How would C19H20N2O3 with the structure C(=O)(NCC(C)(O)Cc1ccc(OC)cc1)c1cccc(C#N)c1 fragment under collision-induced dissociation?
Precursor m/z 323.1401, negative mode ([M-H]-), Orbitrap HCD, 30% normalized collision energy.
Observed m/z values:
mz,intensity,formula
70.0291,2,C3H4NO-
98.0241,17,C4H4NO2-
102.0343,4,C7H4N-
106.0418,6,C7H6O-
186.0426,2,C10H6N2O2-
201.0659,100,C11H9N2O2-
305.1307,2,
